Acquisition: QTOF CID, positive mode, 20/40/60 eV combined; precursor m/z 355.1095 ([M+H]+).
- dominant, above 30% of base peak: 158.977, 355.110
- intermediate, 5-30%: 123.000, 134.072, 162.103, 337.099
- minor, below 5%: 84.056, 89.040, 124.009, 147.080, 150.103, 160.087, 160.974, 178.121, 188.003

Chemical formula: C16H20Cl2N4O. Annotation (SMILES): Cc1nnc(C2CC(O)C(CNCc3ccc(Cl)cc3Cl)C2)[nH]1.
